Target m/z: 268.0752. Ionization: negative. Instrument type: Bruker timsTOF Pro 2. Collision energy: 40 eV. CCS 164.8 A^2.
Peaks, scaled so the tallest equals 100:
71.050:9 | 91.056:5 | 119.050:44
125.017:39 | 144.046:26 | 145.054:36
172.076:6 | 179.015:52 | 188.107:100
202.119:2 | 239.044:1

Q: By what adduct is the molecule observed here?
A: [M-H]-
Q: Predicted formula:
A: C13H16ClNO3
Q: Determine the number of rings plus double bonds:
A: 6
Q: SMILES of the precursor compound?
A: c1(C)c(Cl)cccc1C(=O)NC(C(=O)O)C(C)C
